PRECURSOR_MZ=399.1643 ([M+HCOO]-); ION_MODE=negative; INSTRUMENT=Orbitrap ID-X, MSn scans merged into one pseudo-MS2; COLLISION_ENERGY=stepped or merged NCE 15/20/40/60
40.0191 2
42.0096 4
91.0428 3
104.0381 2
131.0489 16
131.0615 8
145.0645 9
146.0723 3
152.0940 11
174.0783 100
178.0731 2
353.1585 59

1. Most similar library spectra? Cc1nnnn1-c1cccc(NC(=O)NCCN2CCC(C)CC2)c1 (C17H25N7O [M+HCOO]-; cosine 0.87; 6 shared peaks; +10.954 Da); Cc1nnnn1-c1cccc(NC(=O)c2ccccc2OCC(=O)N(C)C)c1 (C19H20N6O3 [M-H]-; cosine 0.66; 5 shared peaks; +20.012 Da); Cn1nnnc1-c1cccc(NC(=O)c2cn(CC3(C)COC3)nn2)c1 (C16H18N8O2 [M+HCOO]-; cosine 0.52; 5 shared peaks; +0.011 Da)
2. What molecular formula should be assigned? C15H18N10O
3. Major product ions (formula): 353.1585 C15H17N10O-; 174.0783 C8H8N5-; 152.0940 C6H10N5-; 131.0615 C8H7N2-
4. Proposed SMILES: Cc1nnnn1-c1cccc(NC(=O)NC2CCc3nnnn3CC2)c1
